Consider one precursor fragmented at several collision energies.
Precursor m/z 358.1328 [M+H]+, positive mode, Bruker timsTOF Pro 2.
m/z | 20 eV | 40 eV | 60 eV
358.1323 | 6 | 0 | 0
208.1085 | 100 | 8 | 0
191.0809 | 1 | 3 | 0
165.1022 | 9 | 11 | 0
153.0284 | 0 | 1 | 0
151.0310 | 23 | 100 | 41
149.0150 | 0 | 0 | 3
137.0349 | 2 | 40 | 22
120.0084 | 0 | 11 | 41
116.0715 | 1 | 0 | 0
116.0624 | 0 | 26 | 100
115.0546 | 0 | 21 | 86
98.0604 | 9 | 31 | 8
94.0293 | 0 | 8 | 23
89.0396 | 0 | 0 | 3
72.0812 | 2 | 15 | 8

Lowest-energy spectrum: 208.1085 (C10H14N3O2+) on top. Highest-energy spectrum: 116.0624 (C9H8+) on top.
Anyone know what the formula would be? C19H20ClN3O2
Identity: N-(4-chloro-2,3-dihydro-1H-inden-1-yl)-5-(pyrrolidine-1-carbonyl)-1H-pyrrole-3-carboxamide
Annotated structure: O=C(NC1CCc2c(Cl)cccc21)c1c[nH]c(C(=O)N2CCCC2)c1
